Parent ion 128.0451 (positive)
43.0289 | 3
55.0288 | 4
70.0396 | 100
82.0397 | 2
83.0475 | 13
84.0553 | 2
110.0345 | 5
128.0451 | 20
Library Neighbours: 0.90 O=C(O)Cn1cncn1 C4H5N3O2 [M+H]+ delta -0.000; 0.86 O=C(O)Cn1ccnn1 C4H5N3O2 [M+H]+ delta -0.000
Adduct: [M+H]+
Formula: C4H5N3O2
Precursor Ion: C4H6N3O2+
Smiles: O=C(O)Cn1cnnc1
Instrument: Orbitrap ID-X
Collision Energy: NCE 45
